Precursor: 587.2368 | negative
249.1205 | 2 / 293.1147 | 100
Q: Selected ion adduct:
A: [2M-H]-
Q: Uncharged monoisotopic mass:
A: 294.1216
Q: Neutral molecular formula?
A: C14H18N2O5
Q: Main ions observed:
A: 293.1147 C14H17N2O5-
Q: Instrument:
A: Bruker timsTOF Pro 2
Q: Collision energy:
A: 20 eV
Q: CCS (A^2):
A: 239.6
